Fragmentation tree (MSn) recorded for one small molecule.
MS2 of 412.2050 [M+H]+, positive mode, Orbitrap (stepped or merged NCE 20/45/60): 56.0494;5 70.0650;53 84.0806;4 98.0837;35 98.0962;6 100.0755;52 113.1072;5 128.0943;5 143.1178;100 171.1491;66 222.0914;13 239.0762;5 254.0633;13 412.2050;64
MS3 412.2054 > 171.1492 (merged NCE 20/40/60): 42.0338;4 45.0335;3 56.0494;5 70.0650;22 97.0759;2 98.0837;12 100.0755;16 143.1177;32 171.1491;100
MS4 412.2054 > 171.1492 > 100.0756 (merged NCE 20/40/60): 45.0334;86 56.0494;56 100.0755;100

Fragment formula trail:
C23H30N3O2S+ -(C14H11NOS)-> C9H19N2O+ -(C4H9N)-> C5H10NO+
- Neutral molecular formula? C23H29N3O2S
- What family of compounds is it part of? Benzothiazines / Phenothiazines
- Write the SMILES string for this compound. C(CN1CCN(CCO)CC1)CN1c2ccccc2Sc2ccc(C(C)=O)cc21
- Compound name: Acetophenazine
